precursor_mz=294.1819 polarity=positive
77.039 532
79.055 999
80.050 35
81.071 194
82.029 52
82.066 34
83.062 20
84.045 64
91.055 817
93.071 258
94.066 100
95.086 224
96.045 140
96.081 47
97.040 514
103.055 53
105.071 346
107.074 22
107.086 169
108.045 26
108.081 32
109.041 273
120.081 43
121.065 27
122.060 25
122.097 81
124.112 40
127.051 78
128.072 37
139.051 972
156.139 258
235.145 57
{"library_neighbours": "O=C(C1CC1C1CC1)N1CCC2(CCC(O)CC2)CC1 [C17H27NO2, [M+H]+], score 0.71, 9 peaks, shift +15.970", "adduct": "[M+H]+", "candidate_formulas": "C8H23N9OS (0.0 ppm), C15H23N3O3 (+2.3 ppm), C13H25F2N3S (+3.1 ppm), C9H24N7O2P (+5.8 ppm), C15H23F4N (-7.0 ppm); 13 CHNOPSFCl formulas within 10 ppm", "formula": "C15H23N3O3", "precursor_ion": "C15H24N3O3+", "fragments": "139.051 C6H7N2O2+, 91.055 C7H7+, 79.055 C6H7+", "rdbe": "6", "smiles": "COCC1(C2CCC2)CN(C(=O)NCc2cnc(C)o2)C1", "instrument": "Bruker timsTOF Pro 2", "collision_energy": "40 eV", "ccs": "179.7"}
